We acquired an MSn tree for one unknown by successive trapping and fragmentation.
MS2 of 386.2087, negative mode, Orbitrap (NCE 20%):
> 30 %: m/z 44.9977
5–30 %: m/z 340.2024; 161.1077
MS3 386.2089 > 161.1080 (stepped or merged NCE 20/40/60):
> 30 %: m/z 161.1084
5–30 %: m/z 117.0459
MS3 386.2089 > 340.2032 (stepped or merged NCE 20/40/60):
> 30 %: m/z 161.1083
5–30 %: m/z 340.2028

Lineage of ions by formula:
C21H28N3O4- -(C11H15NO4)-> C10H13N2-
C21H28N3O4- -(CH2O2)-> C20H26N3O2-
{"adduct": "[M+HCOO]-", "formula": "C20H27N3O2", "smiles": "O=C(Nc1ccccc1N1CCCC1)NC1C2CCOC2C12CCC2"}
